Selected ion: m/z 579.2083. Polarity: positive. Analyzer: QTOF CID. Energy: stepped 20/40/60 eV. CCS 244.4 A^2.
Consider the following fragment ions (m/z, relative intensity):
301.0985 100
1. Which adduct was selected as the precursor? [2M+Na]+
2. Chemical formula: C14H18N2O2S
